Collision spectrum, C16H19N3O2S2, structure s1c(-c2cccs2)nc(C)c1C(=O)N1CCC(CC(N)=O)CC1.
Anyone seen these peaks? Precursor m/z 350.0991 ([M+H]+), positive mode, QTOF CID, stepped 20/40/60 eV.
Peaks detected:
MZ  norm. int.  Annotation
70.995  0.05
82.065  0.04  C5H8N+
110.006  0.07  C5H4NS+
126.091  0.04  C7H12NO+
126.968  0.29
138.968  0.07
169.098  0.03  C8H13N2O2+
179.994  0.28  C8H6NS2+
207.989  1.00  C9H6NOS2+
209.986  0.12
350.100  0.61  C16H20N3O2S2+
Collision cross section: 185.4
